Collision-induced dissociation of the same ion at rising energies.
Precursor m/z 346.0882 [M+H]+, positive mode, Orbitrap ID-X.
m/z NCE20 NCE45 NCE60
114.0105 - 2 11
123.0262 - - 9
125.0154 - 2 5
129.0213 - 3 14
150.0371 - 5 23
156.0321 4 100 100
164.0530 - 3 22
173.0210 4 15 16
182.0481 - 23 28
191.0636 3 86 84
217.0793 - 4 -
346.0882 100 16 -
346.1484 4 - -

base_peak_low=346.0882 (C16H17ClN5S+); base_peak_high=156.0321 (C6H7ClN3+)
1. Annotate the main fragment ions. 191.0636 C10H11N2S+; 182.0481 C8H9ClN3+; 156.0321 C6H7ClN3+; 150.0371 C8H8NS+
2. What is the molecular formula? C16H16ClN5S
3. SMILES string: Cc1cccc2sc(N3CCN(c4ncc(Cl)cn4)CC3)nc12
